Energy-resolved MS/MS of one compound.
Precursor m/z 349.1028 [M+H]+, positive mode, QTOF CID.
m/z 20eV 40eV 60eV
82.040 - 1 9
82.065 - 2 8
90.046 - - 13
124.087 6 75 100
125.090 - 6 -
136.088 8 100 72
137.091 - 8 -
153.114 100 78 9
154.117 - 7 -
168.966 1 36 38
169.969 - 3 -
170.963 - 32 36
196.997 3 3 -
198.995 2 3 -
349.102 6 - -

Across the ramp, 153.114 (C7H13N4+) is the base peak at the low end and 124.087 (C6H10N3+) at the high end.
Formula	C16H21BrN4
Smiles	CC(C)(NCc1nnc2n1CCCC2)c1ccccc1Br
